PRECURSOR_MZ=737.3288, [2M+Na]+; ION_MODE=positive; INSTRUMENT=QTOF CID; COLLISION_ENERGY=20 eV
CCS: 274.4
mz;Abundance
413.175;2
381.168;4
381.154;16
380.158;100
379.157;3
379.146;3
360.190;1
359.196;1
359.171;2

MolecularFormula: C19H23N3O4.
